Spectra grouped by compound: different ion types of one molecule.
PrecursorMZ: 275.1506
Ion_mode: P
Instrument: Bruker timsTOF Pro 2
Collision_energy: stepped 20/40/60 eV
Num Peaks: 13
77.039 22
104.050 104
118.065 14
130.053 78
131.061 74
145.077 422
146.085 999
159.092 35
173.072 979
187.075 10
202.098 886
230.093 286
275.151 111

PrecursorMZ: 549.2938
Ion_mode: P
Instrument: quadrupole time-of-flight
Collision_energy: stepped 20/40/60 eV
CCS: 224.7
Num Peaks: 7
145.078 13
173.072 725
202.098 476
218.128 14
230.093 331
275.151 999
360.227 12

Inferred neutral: 274.1433 from 275.1506 as [M+H]+; 274.1433 from 549.2938 as [2M+H]+
formula: C14H18N4O2
fragments: from the [2M+H]+ precursor, 275.151 C14H19N4O2+; 230.093 C12H12N3O2+; 202.098 C11H12N3O+; 173.072 C10H9N2O+
smiles: Cc1nc2cc(C(=O)NCC(=O)N(C)C)ccc2n1C
